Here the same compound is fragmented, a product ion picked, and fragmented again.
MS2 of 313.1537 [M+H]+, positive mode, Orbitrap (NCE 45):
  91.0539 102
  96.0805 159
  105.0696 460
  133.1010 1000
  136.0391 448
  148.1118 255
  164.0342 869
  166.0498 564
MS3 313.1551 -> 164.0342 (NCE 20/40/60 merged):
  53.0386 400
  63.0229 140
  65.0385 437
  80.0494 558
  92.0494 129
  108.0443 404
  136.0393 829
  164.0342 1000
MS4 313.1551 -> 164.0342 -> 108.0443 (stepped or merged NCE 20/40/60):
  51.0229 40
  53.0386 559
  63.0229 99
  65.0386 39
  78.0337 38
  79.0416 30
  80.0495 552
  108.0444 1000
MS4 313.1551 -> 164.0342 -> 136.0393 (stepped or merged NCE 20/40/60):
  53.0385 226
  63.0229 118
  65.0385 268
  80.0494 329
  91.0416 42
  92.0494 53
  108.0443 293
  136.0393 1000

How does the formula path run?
C18H21N2O3+ -(C10H15N)-> C8H6NO3+ -(C2O2)-> C6H6NO+
C18H21N2O3+ -(C10H15N)-> C8H6NO3+ -(CO)-> C7H6NO2+
Best-fit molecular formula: C18H20N2O3
Assigned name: 6-methyl-5-({[4-(propan-2-yl)phenyl]methyl}carbamoyl)pyridine-3-carboxylic acid
What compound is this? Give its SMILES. c1(C(=O)NCc2ccc(C(C)C)cc2)cc(C(=O)O)cnc1C
